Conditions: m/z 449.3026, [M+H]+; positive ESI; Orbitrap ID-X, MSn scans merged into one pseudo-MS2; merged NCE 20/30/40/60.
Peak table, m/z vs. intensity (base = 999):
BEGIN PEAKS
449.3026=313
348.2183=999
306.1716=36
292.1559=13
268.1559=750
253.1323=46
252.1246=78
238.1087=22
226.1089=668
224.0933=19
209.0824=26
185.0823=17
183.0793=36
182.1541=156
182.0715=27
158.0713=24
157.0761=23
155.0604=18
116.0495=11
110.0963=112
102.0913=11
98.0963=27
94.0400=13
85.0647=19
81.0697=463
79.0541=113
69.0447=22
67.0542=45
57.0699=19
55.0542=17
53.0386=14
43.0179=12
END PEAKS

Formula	C26H36N6O
Groups	secondary amine, benzene ring, pyrazole, pyrimidine
Smiles	C1CC(NC2CCOCC2)CCC1Nc1nccc(-c2ccc3nn(C)c(C(C)C)c3c2)n1
